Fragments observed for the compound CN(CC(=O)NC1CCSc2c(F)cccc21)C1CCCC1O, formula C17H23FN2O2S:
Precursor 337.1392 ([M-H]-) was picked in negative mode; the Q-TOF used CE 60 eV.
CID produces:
<127.0026, 100> <C6H4FS->
<151.9971, 42> <C7H3FNS->
<154.0128, 75> <C7H5FNS->
<182.0446, 4> <C9H9FNS->
CCS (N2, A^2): 178.3
